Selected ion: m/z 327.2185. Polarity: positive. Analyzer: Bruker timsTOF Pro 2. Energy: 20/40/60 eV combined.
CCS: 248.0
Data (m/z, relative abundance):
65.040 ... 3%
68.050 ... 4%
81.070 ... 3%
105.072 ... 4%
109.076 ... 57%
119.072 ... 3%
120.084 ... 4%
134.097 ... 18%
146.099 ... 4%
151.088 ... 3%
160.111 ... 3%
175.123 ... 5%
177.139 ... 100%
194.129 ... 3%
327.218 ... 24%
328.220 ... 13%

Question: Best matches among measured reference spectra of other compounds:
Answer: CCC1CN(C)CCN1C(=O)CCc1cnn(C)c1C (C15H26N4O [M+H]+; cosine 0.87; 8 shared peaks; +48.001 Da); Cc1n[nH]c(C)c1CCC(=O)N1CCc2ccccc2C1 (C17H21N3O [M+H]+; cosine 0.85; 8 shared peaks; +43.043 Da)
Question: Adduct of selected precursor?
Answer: [M+H]+
Question: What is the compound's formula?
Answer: C19H26N4O
Question: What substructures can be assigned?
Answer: amide, aniline nitrogen, benzene ring, piperazine, pyrazole
Question: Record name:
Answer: 3-(1-methyl-1H-pyrazol-4-yl)-1-[4-(3-methylphenyl)piperazin-1-yl]butan-1-one
Question: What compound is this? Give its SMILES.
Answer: c1c(C)cccc1N1CCN(C(=O)CC(C)c2cnn(C)c2)CC1
